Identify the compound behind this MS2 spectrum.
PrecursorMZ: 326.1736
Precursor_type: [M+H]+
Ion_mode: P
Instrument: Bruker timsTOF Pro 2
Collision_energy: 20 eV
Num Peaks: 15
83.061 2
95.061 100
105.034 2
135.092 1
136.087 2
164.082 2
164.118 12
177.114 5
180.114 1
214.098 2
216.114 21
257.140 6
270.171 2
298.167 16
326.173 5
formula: C16H19N7O
smiles: CC(C(=O)N(C)Cc1nccn1C)n1nnc(-c2ccccc2)n1
name: N-methyl-N-[(1-methyl-1H-imidazol-2-yl)methyl]-2-(5-phenyl-2H-1,2,3,4-tetrazol-2-yl)propanamide
